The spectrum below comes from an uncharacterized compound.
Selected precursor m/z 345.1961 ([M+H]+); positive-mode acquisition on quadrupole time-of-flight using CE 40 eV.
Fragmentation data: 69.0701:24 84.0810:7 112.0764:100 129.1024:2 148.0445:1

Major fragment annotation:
112.0764 C6H10NO+, 84.0810 C5H10N+, 69.0701 C5H9+
What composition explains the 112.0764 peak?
C6H10NO+
The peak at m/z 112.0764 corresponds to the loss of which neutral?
C9H19N3O2S
Diagnostic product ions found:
84.0810 = tetrahydropyridinium (piperidine type)
Chemical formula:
C15H28N4O3S
Molecular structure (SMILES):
O=C(N1CCCCC1)N1CCN(S(=O)(=O)N2CCCCC2)CC1
